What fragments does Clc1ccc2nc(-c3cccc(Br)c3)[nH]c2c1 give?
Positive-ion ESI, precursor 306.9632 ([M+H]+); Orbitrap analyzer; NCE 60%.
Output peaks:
**Big peaks [30-100%]** 228.0450 [C13H9ClN2+]
**Mid-size peaks [5-30%]** 98.9995,126.0104,193.0760 [C13H9N2+],227.0372 [C13H8ClN2+],271.9946 [C13H9BrN2+],306.9633 [C13H9BrClN2+]
**Small peaks [0-5%]** 90.0338,192.0683 [C13H8N2+]
